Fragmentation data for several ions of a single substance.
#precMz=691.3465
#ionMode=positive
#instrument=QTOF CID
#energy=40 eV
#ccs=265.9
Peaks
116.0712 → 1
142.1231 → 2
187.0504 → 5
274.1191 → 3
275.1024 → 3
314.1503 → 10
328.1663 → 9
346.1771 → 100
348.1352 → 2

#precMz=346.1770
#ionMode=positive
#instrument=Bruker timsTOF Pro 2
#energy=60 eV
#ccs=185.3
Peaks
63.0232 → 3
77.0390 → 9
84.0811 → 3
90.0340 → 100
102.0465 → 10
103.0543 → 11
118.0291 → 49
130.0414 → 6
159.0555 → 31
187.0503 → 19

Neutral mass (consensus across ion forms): 345.1696 from 691.3465 as [2M+H]+, 345.1697 from 346.1770 as [M+H]+
Formula: C18H23N3O4
Fragments: from the [2M+H]+ precursor, 346.1771 C18H24N3O4+, 328.1663 C18H22N3O3+, 314.1503 C17H20N3O3+, 187.0504 C10H7N2O2+
Smiles: COCC1CN(C(=O)c2cccc(-c3nnc(C)o3)c2)CC(C)(C)O1
